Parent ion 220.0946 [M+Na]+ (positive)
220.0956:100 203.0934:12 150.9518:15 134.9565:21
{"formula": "C10H15NO3", "precursor_ion": "C10H15NNaO3+", "rdbe": "4", "instrument": "Orbitrap ID-X", "collision_energy": "NCE 30"}
